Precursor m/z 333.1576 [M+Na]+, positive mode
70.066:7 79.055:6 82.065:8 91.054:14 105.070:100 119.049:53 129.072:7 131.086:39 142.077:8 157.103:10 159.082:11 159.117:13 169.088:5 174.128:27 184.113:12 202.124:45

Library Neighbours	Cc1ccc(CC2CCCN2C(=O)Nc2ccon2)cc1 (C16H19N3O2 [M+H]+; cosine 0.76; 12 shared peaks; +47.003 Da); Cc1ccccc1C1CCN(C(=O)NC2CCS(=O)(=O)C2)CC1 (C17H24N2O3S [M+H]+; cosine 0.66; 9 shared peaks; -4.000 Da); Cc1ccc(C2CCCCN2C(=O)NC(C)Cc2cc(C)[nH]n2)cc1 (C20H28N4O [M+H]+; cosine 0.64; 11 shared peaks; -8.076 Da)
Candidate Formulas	C19H22N2O2 (+0.8 ppm), C12H19FN8O (+5.8 ppm), C11H27ClN6S (-7.3 ppm), C15H28ClFO3 (-8.8 ppm), C15H18N8 (+9.5 ppm); 26 CHNOPSFCl formulas within 10 ppm
Formula	C19H22N2O2
Diagnostic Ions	91.054 = benzyl/tropylium
Smiles	Cc1ccc(C2CCCCN2C(=O)c2cc(C3CC3)on2)cc1
Instrument	Bruker timsTOF Pro 2
Collision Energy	40 eV
Ccs	191.2
